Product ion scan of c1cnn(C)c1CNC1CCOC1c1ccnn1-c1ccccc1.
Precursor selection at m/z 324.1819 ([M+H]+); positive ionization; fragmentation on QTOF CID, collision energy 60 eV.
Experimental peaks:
STRONG: 95.0614 [C5H7N2+] 117.0582 130.0660 145.0772 [C9H9N2+] 157.0769 [C10H9N2+] | MEDIUM: 77.0397 [C6H5+] 83.0613 [C4H7N2+] 91.0553 103.0551 104.0503 118.0655 156.0693 [C10H8N2+] 175.0873 [C10H11N2O+] | WEAK: 90.0473 155.0611 [C10H7N2+]
Ion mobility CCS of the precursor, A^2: 171.0
